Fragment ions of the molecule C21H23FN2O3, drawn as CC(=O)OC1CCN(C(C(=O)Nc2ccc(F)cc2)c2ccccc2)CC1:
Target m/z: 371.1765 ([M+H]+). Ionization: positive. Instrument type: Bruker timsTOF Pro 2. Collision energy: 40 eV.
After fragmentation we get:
84.081;0.11 (C5H10N+), 118.065;0.11 (C8H8N+),
122.040;0.15 (C7H5FN+), 150.036;0.87 (C8H5FNO+),
172.113;0.56, 200.088;1.00 (C13H11FN+),
228.083;0.11 (C14H11FNO+), 232.134;0.76
